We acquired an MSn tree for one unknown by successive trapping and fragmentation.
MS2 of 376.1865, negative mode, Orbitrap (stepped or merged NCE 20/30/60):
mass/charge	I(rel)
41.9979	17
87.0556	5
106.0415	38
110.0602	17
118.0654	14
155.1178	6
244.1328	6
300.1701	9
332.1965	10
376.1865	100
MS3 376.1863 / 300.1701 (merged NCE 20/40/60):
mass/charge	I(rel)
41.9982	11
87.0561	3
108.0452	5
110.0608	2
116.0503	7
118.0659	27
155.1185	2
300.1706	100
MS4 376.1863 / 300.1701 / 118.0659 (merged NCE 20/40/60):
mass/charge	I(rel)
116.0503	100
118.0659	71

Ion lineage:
C19H26N3O5-, minus C2H4O3 gives C17H22N3O2-, minus C9H14N2O2 gives C8H8N-
Adduct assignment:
[M-H]-
Empirical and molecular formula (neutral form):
C19H27N3O5
Best-matching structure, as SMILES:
N(CCc1ccc(C(=O)O)cc1OC)C(=O)C1CCN(C(=O)N(C)C)CC1
